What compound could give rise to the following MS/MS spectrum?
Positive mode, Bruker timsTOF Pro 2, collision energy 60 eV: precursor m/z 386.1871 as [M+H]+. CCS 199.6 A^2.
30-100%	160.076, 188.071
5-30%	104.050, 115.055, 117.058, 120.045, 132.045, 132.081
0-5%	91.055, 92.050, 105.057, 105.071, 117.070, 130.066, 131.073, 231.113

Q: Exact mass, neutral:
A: 385.1790
Q: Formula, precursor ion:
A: C24H24N3O2+
Q: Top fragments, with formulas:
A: 188.071 C11H10NO2+; 160.076 C10H10NO+; 132.045 C8H6NO+; 120.045 C7H6NO+; 104.050 C7H6N+
Q: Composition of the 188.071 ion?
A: C11H10NO2+
Q: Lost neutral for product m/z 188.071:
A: C13H14N2
Q: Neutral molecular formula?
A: C24H23N3O2
Q: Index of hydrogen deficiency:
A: 15
Q: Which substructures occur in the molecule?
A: amide; lactam; benzene ring
Q: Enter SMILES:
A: O=C1CCCN1c1ccc(C(=O)N2CCn3cccc3C2c2ccccc2)cc1
